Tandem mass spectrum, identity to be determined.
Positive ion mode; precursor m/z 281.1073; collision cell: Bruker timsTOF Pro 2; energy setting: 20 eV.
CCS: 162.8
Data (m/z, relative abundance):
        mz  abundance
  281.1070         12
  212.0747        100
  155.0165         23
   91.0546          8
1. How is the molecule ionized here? [M+H]+
2. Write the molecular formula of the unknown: C12H16N4O2S
3. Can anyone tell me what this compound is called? N,4-dimethyl-N-[2-(4H-1,2,4-triazol-4-yl)ethyl]benzene-1-sulfonamide
4. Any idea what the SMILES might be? c1cc(C)ccc1S(=O)(=O)N(C)CCn1cnnc1
